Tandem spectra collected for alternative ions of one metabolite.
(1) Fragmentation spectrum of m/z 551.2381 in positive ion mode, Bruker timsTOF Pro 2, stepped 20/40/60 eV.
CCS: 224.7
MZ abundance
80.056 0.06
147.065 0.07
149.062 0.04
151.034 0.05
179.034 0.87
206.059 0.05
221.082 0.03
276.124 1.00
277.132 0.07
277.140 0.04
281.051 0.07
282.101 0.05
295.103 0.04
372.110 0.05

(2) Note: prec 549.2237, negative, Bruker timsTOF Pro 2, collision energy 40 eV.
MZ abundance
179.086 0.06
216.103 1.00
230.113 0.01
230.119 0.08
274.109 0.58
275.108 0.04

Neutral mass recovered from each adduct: 275.1154 from 551.2381 as [2M+H]+; 275.1155 from 549.2237 as [2M-H]-.
formula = C15H17NO4
fragments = from the [2M+H]+ precursor, 276.124 C15H18NO4+; 221.082 C12H13O4+; 149.062 C9H9O2+
smiles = O=C(O)COc1cccc(C(=O)NCC2CC=CC2)c1
